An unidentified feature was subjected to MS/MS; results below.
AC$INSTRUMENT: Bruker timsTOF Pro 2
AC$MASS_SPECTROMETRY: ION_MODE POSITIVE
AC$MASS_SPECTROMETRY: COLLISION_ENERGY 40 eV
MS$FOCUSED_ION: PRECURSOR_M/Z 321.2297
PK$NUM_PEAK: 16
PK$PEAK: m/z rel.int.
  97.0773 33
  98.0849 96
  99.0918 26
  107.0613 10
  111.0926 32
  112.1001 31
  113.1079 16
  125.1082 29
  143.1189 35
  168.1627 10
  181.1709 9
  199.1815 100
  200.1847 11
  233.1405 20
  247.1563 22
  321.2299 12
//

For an [M+H]+ ion, the uncharged species has mass 321.2297 - 1.0073 = 320.2224 Da.
Within 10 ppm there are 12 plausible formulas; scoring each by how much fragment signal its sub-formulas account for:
C14H29FN4O3 +0.2 ppm, 87%
C15H33N2O3P -1.4 ppm, 87%
C17H28N4O2 +3.7 ppm, 98%
C10H25FN10O +8.6 ppm, 94%
Anyone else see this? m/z 181.1709 fits C11H21N2+ from C17H28N4O2 but nothing from C10H25FN10O.
C17H28N4O2 accounts for the largest share of fragment intensity and is selected (+3.7 ppm, RDBE 6).
Formulas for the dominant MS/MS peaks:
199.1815 C11H23N2O+, loss of C6H6N2O
143.1189 C7H15N2O+, loss of C10H14N2O
125.1082 C7H13N2+, loss of C10H16N2O2
112.1001 C6H12N2+, loss of C11H17N2O2
111.0926 C6H11N2+, loss of C11H18N2O2
98.0849 C5H10N2+, loss of C12H19N2O2
97.0773 C5H9N2+, loss of C12H20N2O2
Suggested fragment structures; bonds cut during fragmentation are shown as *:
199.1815 *CN1CCN(CC(O)C(C)(C)C)CC1
143.1189 *CN1CCN(CC(*)O)CC1
112.1001 *CN1CCN(C*)CC1
111.0926 *CN1CCN(C*)CC1
Match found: C17H28N4O2 / CC(C)(C)C(O)CN1CCN(CC(=O)Nc2cccnc2)CC1
